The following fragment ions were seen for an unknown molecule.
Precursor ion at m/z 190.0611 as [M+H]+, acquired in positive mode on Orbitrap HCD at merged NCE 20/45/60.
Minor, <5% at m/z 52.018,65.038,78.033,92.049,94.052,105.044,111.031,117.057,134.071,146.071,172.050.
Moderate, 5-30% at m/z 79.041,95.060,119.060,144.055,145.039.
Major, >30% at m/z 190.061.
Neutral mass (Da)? 189.0538. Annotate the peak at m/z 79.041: C5H5N+. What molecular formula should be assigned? C9H7N3O2. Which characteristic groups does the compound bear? carboxylic acid; pyridine; pyrazole. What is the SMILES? O=C(O)c1cnn(-c2ccncc2)c1.
